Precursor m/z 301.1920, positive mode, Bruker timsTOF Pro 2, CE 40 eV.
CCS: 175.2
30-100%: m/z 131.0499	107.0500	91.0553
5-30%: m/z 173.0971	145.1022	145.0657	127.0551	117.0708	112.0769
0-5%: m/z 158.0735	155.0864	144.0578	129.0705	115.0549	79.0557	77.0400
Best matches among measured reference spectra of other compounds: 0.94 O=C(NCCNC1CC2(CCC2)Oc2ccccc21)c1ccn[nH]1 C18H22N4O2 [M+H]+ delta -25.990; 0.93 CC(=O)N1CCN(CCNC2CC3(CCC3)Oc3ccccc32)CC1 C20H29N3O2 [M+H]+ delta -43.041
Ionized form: [M+H]+
Empirical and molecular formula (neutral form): C18H24N2O2
Can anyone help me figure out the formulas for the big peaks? 131.0499 C9H7O+, 107.0500 C7H7O+, 91.0553 C7H7+
List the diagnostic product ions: 91.0553 = benzyl/tropylium
Propose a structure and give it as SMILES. O=C(NCCNC1CC2(CCC2)Oc2ccccc21)C1CC1
